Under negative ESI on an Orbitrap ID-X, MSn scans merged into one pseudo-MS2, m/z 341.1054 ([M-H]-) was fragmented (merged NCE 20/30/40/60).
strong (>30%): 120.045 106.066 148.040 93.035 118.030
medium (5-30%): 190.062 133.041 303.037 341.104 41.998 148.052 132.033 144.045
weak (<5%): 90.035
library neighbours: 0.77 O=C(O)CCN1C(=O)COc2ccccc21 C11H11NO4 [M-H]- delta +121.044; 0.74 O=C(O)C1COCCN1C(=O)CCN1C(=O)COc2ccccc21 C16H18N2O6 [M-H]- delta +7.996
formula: C19H19ClN2O2
fragments: 148.040 C8H6NO2-, 120.045 C7H6NO-, 106.066 C7H8N-
diagnostic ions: 41.998 = cyanate
groups: imide; secondary amine; benzene ring; aryl chloride
smiles: Cc1ccc(N2C(=O)CC(NCCc3ccc(Cl)cc3)C2=O)cc1
